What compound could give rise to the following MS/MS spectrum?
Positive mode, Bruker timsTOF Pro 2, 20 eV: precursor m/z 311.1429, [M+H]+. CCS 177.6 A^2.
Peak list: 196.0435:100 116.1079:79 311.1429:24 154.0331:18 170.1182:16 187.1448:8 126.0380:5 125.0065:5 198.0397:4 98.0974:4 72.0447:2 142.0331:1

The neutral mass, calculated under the [M+H]+ assumption, is 311.1429 - 1.0073 = 310.1356 Da.
Mass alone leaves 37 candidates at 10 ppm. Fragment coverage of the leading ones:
C15H22N2O3S +1.6 ppm, 98%
C12H20F2N2O5 +5.1 ppm, 94%
C8H19FN8O2S +6.6 ppm, 98%
Tied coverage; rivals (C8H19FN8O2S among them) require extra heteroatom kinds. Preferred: C15H22N2O3S, +1.6 ppm, RDBE 6.
Assign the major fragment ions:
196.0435 C9H10NO2S+, loss of C6H13NO
187.1448 C9H19N2O2+, loss of C6H4OS
170.1182 C9H16NO2+, loss of C6H7NOS
154.0331 C7H8NOS+, loss of C8H15NO2
116.1079 C6H14NO+, loss of C9H9NO2S
Each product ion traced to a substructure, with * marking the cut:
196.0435 *C(=O)CCNC(=O)Cc1cccs1
187.1448 *NCCC(=O)N1CC(C)OC(C)C1
170.1182 *CCC(=O)N1CC(C)OC(C)C1
154.0331 *CNC(=O)Cc1cccs1
Formula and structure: C15H22N2O3S; CC1CN(C(=O)CCNC(=O)Cc2cccs2)CC(C)O1
